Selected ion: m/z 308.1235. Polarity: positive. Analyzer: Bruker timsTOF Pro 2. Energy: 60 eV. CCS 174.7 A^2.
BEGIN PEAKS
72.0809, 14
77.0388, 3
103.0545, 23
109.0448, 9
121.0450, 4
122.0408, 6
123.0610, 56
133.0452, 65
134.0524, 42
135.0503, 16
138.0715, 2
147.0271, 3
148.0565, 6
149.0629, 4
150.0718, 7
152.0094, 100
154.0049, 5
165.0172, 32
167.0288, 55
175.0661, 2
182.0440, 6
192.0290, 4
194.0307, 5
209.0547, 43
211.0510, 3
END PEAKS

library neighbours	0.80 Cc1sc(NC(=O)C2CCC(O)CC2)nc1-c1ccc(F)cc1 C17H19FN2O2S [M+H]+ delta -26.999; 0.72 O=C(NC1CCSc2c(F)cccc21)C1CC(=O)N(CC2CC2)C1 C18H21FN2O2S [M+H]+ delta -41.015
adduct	[M+H]+
candidate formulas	C17H22ClNS (+0.2 ppm), C10H13F4N7 (-2.1 ppm), C15H18FN3OS (+2.5 ppm), C13H22ClNO5 (-7.9 ppm); 37 CHNOPSFCl formulas within 10 ppm
formula	C15H18FN3OS
fragments	209.0547 C10H10FN2S+; 194.0307 C9H7FN2S+; 192.0290 C10H7FNS+; 109.0448 C7H6F+; 72.0809 C4H10N+
smiles	Cc1sc(NC(=O)C(N)C(C)C)nc1-c1ccc(F)cc1
